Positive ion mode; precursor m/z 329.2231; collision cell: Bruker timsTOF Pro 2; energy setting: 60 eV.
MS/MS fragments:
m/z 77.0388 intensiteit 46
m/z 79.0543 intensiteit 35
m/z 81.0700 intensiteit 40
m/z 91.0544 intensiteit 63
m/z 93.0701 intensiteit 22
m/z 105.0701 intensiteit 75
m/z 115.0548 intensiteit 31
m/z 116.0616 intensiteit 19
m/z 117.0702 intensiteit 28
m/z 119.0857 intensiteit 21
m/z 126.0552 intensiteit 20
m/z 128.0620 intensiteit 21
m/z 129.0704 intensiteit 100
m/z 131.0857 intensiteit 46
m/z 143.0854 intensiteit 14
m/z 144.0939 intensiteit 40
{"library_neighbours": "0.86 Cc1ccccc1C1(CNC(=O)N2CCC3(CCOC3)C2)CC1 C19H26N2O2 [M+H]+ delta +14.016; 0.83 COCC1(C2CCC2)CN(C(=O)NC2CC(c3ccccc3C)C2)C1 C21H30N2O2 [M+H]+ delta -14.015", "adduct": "[M+H]+", "formula": "C20H28N2O2", "precursor_ion": "C20H29N2O2+", "fragments": "129.0704 C10H9+, 105.0701 C8H9+, 91.0544 C7H7+", "name": "N-{1-[2-(3-methylphenyl)cyclopropyl]ethyl}-2-oxa-7-azaspiro[4.4]nonane-7-carboxamide", "smiles": "C(C)(NC(=O)N1CCC2(CCOC2)C1)C1CC1c1cccc(C)c1"}
